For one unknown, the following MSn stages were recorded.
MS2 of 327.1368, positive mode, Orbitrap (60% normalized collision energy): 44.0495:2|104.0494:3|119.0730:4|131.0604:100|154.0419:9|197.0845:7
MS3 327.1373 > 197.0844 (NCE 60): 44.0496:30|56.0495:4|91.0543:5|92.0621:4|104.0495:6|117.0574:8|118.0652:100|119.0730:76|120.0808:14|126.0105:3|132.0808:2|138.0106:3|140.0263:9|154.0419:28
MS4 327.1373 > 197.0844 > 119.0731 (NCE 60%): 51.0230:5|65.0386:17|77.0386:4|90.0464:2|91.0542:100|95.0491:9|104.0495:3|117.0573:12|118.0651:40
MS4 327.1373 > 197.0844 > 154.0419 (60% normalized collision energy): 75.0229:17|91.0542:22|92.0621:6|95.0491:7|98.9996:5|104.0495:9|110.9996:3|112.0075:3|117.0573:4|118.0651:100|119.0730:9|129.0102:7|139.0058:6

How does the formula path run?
C18H20ClN4+ -(C8H6N2)-> C10H14ClN2+ -(C2H5ClN)-> C8H9N+
C18H20ClN4+ -(C8H6N2)-> C10H14ClN2+ -(C2H5N)-> C8H9ClN+
adduct: [M+H]+
formula: C18H19ClN4
class: Piperazines
smiles: Clc1ccc(N2CCN(Cc3c[nH]c4ncccc34)CC2)cc1
